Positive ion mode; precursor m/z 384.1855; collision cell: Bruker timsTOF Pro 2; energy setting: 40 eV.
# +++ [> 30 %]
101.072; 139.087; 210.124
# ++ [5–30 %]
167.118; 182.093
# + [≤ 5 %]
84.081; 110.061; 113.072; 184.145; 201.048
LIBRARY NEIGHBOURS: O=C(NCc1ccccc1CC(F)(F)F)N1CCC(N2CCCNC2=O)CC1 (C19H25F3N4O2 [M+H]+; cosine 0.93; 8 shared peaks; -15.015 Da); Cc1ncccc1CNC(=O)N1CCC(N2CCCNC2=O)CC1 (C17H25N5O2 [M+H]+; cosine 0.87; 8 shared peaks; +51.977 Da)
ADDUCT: [M+H]+
NEUTRAL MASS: 383.1769
FORMULA: C17H23F2N5O3
FRAGMENTS: 182.093 C8H12N3O2+, 167.118 C9H15N2O+, 139.087 C7H11N2O+, 101.072 C4H9N2O+
SMILES: O=C(Nc1cccnc1OCC(F)F)N1CCC(N2CCCNC2=O)CC1
